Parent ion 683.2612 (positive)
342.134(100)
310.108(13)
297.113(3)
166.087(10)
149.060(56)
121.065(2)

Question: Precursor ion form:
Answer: [2M+H]+
Question: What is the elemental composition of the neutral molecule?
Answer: C19H19NO5
Question: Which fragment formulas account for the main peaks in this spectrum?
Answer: 342.134 C19H20NO5+; 310.108 C18H16NO4+; 166.087 C9H12NO2+; 149.060 C9H9O2+
Question: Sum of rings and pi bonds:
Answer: 11
Question: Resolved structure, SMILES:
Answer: COC(=O)c1ccc(CNC(=O)Cc2ccc3c(c2)OCCO3)cc1
Question: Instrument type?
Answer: Bruker timsTOF Pro 2
Question: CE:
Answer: 20/40/60 eV combined
Question: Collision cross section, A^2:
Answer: 254.8
